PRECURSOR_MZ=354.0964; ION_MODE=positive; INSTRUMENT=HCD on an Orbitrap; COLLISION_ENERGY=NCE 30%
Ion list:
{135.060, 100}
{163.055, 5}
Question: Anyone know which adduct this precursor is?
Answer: [M+H-H2O]+
Question: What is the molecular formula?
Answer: C20H18FNO3S
Question: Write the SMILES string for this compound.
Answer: O=C(NCC(O)c1ccc(-c2ccco2)s1)C1(c2ccc(F)cc2)CC1
